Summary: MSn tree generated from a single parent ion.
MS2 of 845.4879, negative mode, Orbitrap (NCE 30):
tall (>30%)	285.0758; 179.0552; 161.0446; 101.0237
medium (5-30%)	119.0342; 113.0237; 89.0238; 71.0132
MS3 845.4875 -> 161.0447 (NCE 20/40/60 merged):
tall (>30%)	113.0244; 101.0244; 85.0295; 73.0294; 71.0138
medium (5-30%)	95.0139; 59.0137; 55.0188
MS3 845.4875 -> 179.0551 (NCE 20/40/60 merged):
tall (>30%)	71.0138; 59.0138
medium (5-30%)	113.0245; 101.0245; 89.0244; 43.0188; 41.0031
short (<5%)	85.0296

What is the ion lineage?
C43H73O16- -(C37H64O11)-> C6H9O5-
C43H73O16- -(C37H62O10)-> C6H11O6-
{"adduct": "[M+HCOO]-", "formula": "C42H72O14", "smiles": "OC1C(O)C(CO)OC(OCC2OC(OC(CCC(C)C3CCC4(C)C5CC=C6C(CCC(O)C6(C)C)C5(C)C(O)CC34C)C(C)(C)O)C(O)C(O)C2O)C1O", "name": "Mogroside IIA1"}
